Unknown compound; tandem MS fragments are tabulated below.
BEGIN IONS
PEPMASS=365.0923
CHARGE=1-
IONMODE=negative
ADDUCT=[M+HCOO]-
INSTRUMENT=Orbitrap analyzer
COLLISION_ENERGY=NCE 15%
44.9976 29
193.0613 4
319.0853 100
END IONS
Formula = C16H17ClN2O3
Groups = amide, benzene ring, furan, aryl chloride
Smiles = O=C(Cc1ccc(Cl)cc1)NCCCNC(=O)c1ccco1
